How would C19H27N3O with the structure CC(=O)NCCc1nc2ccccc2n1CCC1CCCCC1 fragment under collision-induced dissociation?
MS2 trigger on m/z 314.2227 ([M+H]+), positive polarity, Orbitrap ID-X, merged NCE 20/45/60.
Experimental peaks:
55.054 10 C4H7+
69.070 28 C5H9+
108.044 3
133.076 5 C8H9N2+
144.055 3
145.076 54 C9H9N2+
150.091 2
159.091 14 C10H11N2+
243.186 6 C16H23N2+
255.186 100 C17H23N2+
272.213 6 C17H26N3+
314.223 90 C19H28N3O+
